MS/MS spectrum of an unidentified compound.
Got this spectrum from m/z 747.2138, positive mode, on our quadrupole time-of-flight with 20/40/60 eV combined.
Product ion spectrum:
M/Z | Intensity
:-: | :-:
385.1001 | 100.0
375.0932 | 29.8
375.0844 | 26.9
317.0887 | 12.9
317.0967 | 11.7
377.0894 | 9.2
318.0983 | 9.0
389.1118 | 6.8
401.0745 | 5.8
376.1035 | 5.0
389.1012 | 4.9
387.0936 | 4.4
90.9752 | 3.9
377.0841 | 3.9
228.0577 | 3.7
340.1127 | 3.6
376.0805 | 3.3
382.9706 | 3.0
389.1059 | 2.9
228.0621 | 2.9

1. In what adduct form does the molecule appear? [2M+Na]+
2. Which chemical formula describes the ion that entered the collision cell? C30H40F4N4NaO8S2+
3. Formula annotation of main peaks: 317.0967 C13H18FN2O4S+
4. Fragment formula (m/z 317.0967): C13H18FN2O4S+
5. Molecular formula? C15H20F2N2O4S
6. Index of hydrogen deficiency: 6
7. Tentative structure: CCNS(=O)(=O)c1ccc(C)c(C(=O)N2CCC(OC(F)F)C2)c1
